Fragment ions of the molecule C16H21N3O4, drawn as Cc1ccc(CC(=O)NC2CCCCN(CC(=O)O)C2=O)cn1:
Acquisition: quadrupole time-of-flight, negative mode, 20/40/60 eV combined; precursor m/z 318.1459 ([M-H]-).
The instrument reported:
Dominant (30-100%):
106.067 [C7H8N-]	318.147 [C16H20N3O4-]
Intermediate (5-30%):
132.045 [C8H6NO-]	167.082 [C8H11N2O2-]	185.093 [C8H13N2O3-]	274.157 [C15H20N3O2-]
Minor (0-5%):
140.071 [C7H10NO2-]
